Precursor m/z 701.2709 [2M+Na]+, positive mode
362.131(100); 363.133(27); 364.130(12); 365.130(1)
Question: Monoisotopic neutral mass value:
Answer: 339.1405
Question: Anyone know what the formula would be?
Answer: C19H21N3OS
Question: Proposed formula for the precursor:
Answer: C38H42N6NaO2S2+
Question: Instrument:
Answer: Bruker timsTOF Pro 2
Question: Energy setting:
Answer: 60 eV
Question: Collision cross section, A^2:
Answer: 251.2
